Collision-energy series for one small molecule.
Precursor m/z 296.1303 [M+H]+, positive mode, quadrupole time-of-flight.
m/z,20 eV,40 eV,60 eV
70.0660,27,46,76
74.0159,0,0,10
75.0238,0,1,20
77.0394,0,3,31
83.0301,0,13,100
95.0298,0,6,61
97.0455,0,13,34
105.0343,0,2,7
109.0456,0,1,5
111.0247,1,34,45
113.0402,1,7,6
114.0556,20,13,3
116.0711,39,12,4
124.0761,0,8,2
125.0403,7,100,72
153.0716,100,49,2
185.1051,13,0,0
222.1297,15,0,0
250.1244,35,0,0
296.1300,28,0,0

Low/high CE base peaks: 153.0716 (C9H10FO+) / 83.0301 (C5H4F+).
{"fragments": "250.1244 C14H17FNO2+; 222.1297 C13H17FNO+; 185.1051 C9H15NO3+; 153.0716 C9H10FO+; 125.0403 C7H6FO+; 116.0711 C5H10NO2+; 114.0556 C5H8NO2+; 111.0247 C6H4FO+", "formula": "C15H18FNO4", "smiles": "CCC(Oc1ccccc1F)C(=O)N1CCCC1C(=O)O"}
